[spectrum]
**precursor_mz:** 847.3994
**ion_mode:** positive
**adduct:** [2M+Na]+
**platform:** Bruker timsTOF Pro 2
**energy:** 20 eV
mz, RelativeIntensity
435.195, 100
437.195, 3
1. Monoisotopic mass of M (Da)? 412.2045
2. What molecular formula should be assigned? C21H28N6OS
3. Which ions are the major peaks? 435.195 C21H28N6NaOS+
